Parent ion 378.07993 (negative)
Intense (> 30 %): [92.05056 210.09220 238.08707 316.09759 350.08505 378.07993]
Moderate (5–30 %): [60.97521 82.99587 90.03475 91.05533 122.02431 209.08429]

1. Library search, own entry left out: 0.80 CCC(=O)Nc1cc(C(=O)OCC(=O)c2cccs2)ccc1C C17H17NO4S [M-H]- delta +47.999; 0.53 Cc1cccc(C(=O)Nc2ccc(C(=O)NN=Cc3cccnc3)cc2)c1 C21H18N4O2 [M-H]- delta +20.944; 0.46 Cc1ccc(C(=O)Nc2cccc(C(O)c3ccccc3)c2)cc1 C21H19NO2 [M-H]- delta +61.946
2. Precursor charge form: [M-H]-
3. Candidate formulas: C21H17NO4S (-1.6 ppm), C19H11F2N5O2 (-2.3 ppm), C12H26ClNO6S2 (-4.8 ppm), C14H14F5N5S (-4.8 ppm); 74 CHNOPSFCl formulas within 5 ppm
4. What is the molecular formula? C21H17NO4S
5. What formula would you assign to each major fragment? 350.08505 C20H16NO3S-; 238.08707 C15H12NO2-; 210.09220 C14H12NO-; 209.08429 C14H11NO-; 92.05056 C6H6N-
6. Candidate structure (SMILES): c1ccc(C(=O)OCC(=O)c2cccs2)cc1NC(=O)c1ccc(C)cc1
7. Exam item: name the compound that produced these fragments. 2-oxo-2-(2-thienyl)ethyl 3-[(4-methylbenzoyl)amino]benzoate
8. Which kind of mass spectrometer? Orbitrap ID-X, MSn scans merged into one pseudo-MS2
9. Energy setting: NCE 20/30/40/60 merged
